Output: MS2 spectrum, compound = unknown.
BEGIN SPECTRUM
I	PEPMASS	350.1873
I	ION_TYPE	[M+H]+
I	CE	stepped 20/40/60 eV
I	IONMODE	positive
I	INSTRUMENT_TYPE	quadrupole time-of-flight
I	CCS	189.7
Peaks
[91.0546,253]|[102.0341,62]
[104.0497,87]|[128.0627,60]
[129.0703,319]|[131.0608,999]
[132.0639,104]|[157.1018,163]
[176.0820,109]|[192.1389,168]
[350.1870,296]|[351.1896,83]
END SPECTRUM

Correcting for [M+H]+, the parent compound comes out at 350.1873 - 1.0073 = 349.1800 Da.
Only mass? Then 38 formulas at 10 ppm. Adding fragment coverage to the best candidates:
C18H24FN3O3 -0.4 ppm, 92%
C21H23N3O2 +2.9 ppm, 92%
C18H27N3O2S -6.8 ppm, 92%
Fragment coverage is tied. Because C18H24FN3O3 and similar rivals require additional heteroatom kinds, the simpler C21H23N3O2 is chosen (+2.9 ppm; RDBE 12).
Fragment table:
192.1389 C12H18NO+, loss of C9H6N2O
176.0820 C9H10N3O+, loss of C12H14O
157.1018 C12H13+, loss of C9H11N3O2
131.0608 C8H7N2+, loss of C13H17NO2
129.0703 C10H9+, loss of C11H15N3O2
104.0497 C7H6N+, loss of C14H18N2O2
91.0546 C7H7+, loss of C14H17N3O2
Fragments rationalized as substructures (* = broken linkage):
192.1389 *NCC1(c2ccccc2)CCOCC1
176.0820 *NC(=O)CNc1ccc(C#N)cc1
131.0608 *CNc1ccc(C#N)cc1
104.0497 *c1ccc(C#N)cc1
Pretty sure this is N#Cc1ccc(NCC(=O)NCC2(c3ccccc3)CCOCC2)cc1 - formula checks out as C21H23N3O2.
